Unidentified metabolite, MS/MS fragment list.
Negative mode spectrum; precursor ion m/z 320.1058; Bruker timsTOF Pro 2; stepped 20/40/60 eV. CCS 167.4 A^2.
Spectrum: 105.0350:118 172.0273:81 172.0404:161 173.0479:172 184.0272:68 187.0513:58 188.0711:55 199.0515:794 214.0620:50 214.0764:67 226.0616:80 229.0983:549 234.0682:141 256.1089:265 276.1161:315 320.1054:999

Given [M-H]-, one obtains M = 320.1058 + 1.0073 = 321.1131 Da.
formula_candidates=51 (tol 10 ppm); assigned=C15H16FN3O4; error=+1.8 ppm; rdbe=9
Proposed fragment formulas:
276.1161 C14H15FN3O2-, loss of carbon dioxide (CO2)
256.1089 C14H14N3O2-, loss of CHFO2
234.0682 C11H9FN3O2-, loss of C4H6O2
214.0620 C11H8N3O2-, loss of C4H7FO2
199.0515 C11H7N2O2-, loss of C4H8FNO2
105.0350 C7H5O-, loss of C8H10FN3O3
Note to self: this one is COc1ccc(C(=O)Nc2cnn(C(C)(C)C(=O)O)c2)c(F)c1, C15H16FN3O4.
